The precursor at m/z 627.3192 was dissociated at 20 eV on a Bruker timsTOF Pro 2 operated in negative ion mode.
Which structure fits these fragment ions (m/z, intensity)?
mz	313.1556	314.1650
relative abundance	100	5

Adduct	[2M-H]-
Neutral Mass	314.1630
Formula	C18H22N2O3
Fragments	313.1556 C18H21N2O3-
